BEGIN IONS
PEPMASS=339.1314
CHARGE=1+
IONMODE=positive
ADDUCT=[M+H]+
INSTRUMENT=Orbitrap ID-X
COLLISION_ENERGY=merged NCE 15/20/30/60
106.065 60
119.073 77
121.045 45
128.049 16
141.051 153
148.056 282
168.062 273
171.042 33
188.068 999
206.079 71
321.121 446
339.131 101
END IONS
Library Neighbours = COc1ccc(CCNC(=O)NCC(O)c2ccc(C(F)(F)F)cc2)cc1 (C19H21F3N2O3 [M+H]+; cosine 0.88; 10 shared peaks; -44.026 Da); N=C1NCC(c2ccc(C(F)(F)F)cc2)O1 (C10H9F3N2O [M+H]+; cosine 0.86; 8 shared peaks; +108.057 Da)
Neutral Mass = 338.1242
Candidate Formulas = C17H17F3N2O2 (-0.3 ppm), C12H18ClF3N6 (+2.3 ppm), C9H20Cl2N10 (-2.4 ppm); 34 CHNOPSFCl formulas within 5 ppm
Formula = C17H17F3N2O2
Neutral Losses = H2O (water) to 321.121
Smiles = C(NC(=O)Nc1ccc(C)cc1)C(O)c1ccc(C(F)(F)F)cc1
